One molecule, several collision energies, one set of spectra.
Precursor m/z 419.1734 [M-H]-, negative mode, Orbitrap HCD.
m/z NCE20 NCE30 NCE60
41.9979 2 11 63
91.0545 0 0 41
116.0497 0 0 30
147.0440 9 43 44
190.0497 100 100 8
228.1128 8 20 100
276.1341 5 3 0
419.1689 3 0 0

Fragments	147.0440 C7H5N3O-, 41.9979 CNO-
Formula	C23H24N4O4
Smiles	O=C(O)C(Cc1ccccc1)NC(=O)N1CCN(C(=O)c2c[nH]c3ccccc23)CC1
